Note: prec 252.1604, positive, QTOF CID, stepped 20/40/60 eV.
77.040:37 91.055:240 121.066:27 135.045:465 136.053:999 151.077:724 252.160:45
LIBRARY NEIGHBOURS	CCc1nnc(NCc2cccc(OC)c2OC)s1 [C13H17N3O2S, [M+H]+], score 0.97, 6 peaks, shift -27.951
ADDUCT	[M+H]+
CANDIDATE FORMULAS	C14H21NO3 (+3.9 ppm), C12H23F2NS (+4.8 ppm), C9H22ClN5O (+7.3 ppm), C8H22N5O2P (+8.0 ppm); 8 CHNOPSFCl formulas within 10 ppm
FORMULA	C14H21NO3
DIAGNOSTIC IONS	91.055 = benzyl/tropylium; 77.040 = phenyl
SMILES	COc1cccc(CNC2CCOCC2)c1OC
NAME	N-[(2,3-dimethoxyphenyl)methyl]oxan-4-amine
